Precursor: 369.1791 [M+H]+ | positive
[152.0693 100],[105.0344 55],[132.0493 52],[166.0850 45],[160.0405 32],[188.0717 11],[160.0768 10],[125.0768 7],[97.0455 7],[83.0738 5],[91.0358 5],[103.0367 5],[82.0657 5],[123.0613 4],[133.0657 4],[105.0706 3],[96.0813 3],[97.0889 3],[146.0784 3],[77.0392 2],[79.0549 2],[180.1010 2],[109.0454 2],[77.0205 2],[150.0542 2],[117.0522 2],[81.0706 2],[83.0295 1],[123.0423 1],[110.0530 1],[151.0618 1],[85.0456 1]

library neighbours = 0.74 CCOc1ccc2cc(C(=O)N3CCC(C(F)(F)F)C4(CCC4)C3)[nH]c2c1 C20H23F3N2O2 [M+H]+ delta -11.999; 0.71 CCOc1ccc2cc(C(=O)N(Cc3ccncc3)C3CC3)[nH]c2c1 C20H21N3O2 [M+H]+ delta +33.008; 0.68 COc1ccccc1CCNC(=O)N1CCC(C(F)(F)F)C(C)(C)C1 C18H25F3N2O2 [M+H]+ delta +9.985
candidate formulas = C20H27F2O2P (+0.4 ppm), C19H23F3N2O2 (+1.8 ppm), C15H19F3N8 (+9.1 ppm), C20H29ClO4 (-9.8 ppm); 71 CHNOPSFCl formulas within 10 ppm
formula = C19H23F3N2O2
precursor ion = C19H24F3N2O2+
fragments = 188.0717 C11H10NO2+; 166.0850 C7H11F3N+; 160.0405 C9H6NO2+; 152.0693 C6H9F3N+; 83.0738 C5H9N+
groups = amide; benzene ring; indole; piperidine; trifluoromethyl
smiles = CCOc1ccc2cc(C(=O)N3CCC(C(F)(F)F)C(C)(C)C3)[nH]c2c1
name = 2-[3,3-dimethyl-4-(trifluoromethyl)piperidine-1-carbonyl]-6-ethoxy-1H-indole
instrument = Bruker timsTOF Pro 2
collision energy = 60 eV
ccs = 188.9
